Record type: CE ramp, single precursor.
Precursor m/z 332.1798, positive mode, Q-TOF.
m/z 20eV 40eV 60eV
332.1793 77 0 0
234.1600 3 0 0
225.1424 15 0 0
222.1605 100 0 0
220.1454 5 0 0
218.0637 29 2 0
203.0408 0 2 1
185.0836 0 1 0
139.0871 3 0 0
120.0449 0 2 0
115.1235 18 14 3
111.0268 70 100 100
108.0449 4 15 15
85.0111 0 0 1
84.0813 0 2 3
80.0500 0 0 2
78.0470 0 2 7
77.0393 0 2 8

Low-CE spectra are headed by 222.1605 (C12H20N3O+); high-CE spectra are headed by 111.0268 (C6H7S+).
{"adduct": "[M+H]+", "fragments": "225.1424 C12H21N2S+, 222.1605 C12H20N3O+, 218.0637 C12H12NOS+, 115.1235 C6H15N2+, 111.0268 C6H7S+, 108.0449 C6H6NO+", "formula": "C18H25N3OS", "smiles": "C1CN(Cc2ccc(C)s2)CC1CN(C)C(=O)c1c[nH]cc1C"}
